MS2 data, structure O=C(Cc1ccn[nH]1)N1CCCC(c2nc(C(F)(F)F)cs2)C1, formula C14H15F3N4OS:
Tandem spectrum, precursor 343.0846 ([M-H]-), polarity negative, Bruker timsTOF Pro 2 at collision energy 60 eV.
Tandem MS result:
Peak m/z: 81.046,81.975,112.986,124.967,146.006,151.978,166.014,169.988,186.018,189.994,191.003,206.026
height: 100,19,12,51,22,12,61,18,42,60,21,63
CCS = 172.8
